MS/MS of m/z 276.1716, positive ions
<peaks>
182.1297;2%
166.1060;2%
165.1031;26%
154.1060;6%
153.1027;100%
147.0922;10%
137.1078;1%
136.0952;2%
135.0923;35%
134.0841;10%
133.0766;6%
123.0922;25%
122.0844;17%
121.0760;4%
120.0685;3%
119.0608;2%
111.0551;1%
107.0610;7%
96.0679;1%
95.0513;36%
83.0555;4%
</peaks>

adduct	[M+H]+
neutral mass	275.1634
candidate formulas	C14H26ClNO2 (-3.2 ppm), C15H21N3O2 (+3.4 ppm), C10H22ClN7 (+6.5 ppm), C10H21F4N3O (+8.2 ppm), C10H19F2N7 (-9.7 ppm); 10 CHNOPSFCl formulas within 10 ppm
formula	C15H21N3O2
precursor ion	C15H22N3O2+
fragments	153.1027 C8H13N2O+; 135.0923 C8H11N2+; 95.0513 C6H7O+
smiles	Cn1ccnc1C1OCCC1CNC(=O)C=C1CCC1
instrument	Bruker timsTOF Pro 2
collision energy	40 eV
ccs	165.4
